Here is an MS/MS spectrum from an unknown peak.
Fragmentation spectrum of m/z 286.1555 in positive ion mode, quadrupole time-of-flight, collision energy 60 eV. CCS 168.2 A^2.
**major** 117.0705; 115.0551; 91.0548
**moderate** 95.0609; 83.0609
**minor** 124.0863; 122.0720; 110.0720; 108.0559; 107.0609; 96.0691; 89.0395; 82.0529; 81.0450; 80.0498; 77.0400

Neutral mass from [M+H]+: 286.1555 - 1.0073 = 285.1482 Da.
20 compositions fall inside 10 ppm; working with C16H19N3O2 (+1.7 ppm; RDBE 9).
Fragment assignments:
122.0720 C6H8N3+, loss of C10H12O2
117.0705 C9H9+, loss of C7H11N3O2
115.0551 C9H7+, loss of C7H13N3O2
96.0691 C5H8N2+, loss of C11H12NO2
95.0609 C5H7N2+, loss of C11H13NO2
91.0548 C7H7+, loss of C9H13N3O2; benzyl/tropylium
83.0609 C4H7N2+, loss of C12H13NO2
Each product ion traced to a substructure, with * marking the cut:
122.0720 *CC(N*)c1ccnn1C
117.0705 *C1Cc2ccccc2C1
115.0551 *C1Cc2ccccc2C1
96.0691 *C(*)c1ccnn1C
Verdict: Cn1nccc1C(CO)NC(=O)C1Cc2ccccc2C1 (formula C16H19N3O2).
